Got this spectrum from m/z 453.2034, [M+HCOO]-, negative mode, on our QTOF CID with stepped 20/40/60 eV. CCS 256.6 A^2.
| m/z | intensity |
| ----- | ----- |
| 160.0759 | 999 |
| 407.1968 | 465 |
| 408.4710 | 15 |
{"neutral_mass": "408.2049", "candidate_formulas": "C24H28N2O4 (+0.7 ppm), C16H32N4O6S (+2.3 ppm), C16H33ClN6O2S (-5.5 ppm); 96 CHNOPSFCl formulas within 10 ppm", "formula": "C24H28N2O4", "precursor_ion": "C25H29N2O6-", "smiles": "c1cc(OC)ccc1C1(CNC(=O)C2CN(C)C(=O)c3ccccc32)CCOCC1"}
